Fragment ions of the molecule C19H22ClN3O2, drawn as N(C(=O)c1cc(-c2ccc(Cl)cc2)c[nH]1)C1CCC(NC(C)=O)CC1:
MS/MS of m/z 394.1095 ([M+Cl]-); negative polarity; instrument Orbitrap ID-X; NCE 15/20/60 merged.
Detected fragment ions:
41.9981;10(CNO-) 126.0919;3(C7H12NO-) 176.0266;51(C10H7ClN-) 219.0321;4(C11H8ClN2O-) 358.1325;100(C19H21ClN3O2-) 394.1094;12
